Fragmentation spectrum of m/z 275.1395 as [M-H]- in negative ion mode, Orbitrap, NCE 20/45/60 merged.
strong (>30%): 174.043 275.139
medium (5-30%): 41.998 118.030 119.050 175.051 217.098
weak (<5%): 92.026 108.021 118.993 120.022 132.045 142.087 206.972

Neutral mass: 276.1474. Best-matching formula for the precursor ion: C15H19N2O3-. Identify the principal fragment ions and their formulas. 217.098 C12H13N2O2-, 175.051 C9H7N2O2-, 174.043 C9H6N2O2-, 132.045 C8H6NO-, 118.030 C7H4NO-, 41.998 CNO-. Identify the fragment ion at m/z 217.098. C12H13N2O2-. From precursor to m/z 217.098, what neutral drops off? C3H6O. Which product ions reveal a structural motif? 41.998 = cyanate. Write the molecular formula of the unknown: C15H20N2O3. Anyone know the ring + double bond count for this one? 7. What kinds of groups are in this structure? amide, alcohol, benzene ring. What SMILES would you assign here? o1nc(CC(=O)NC(C)(C)C(C)(C)O)c2ccccc12.
